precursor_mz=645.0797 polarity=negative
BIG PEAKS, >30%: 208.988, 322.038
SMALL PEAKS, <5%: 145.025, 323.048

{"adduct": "[2M-H]-", "formula": "C12H12F3NO4S", "instrument": "Bruker timsTOF Pro 2", "collision_energy": "40 eV", "ccs": "225.5"}
